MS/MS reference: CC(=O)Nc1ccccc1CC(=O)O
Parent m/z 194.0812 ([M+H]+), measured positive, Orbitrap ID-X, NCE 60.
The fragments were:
43.018 / 23 C2H3O+, 79.054 / 21 C6H7+, 95.049 / 4, 105.034 / 15 C7H5O+, 106.065 / 100 C7H8N+, 134.061 / 41 C8H8NO+
